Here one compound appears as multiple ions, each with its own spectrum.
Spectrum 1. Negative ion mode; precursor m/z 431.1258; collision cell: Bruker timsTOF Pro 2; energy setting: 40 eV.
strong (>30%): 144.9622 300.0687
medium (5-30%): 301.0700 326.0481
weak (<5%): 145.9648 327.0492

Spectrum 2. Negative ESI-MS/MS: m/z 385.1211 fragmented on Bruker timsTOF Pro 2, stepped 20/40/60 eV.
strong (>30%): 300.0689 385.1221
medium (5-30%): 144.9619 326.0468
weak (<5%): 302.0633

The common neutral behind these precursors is 386.1276 from 431.1258 as [M+HCOO]-; 386.1284 from 385.1211 as [M-H]-.
{"formula": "C17H24Cl2N4O2", "fragments": "from the [M+HCOO]- precursor, 326.0481 C14H14Cl2N3O2-, 300.0687 C13H16Cl2N3O-, 144.9622 C6H3Cl2-", "smiles": "CC(C)NC(=O)NCCN1CCC(NC(=O)c2cc(Cl)cc(Cl)c2)C1"}
